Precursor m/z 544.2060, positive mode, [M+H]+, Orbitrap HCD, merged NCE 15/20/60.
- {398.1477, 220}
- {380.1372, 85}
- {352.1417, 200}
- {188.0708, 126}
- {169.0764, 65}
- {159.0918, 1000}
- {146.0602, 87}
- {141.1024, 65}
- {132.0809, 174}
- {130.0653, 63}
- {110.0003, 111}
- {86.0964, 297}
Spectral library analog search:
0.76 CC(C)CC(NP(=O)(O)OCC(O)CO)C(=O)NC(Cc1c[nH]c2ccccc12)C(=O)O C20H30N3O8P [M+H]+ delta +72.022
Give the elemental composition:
C23H34N3O10P
Characteristic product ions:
159.0918 = tryptophan immonium; 130.0653 = indolylmethyl (quinolinium); 86.0964 = leucine/isoleucine immonium
State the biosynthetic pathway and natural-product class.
Amino acids and Peptides; Small peptides; Dipeptides
What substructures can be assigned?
carboxylic acid, amide, alcohol, benzene ring, indole
What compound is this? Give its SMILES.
[nH]1cc(CC(NC(=O)C(CC(C)C)NP(=O)(O)OC2OC(C)C(O)C(O)C2O)C(=O)O)c2ccccc12
Identify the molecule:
phosphoramidon
Which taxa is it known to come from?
Streptomyces tanashiensis, Streptomyces mozunensis
